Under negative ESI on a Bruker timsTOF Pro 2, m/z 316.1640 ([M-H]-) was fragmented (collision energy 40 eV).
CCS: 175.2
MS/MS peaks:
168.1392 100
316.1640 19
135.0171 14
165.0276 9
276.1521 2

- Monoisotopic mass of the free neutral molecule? 317.1715
- Identify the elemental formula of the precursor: C15H21F3N3O-
- Identify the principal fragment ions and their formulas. 168.1392 C10H18NO-; 135.0171 C4H2F3N2-
- Elemental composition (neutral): C15H22F3N3O
- Calc. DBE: 5
- SMILES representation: CC1CCC(C)(C(=O)NCc2nc(C(F)(F)F)c[nH]2)C1(C)C
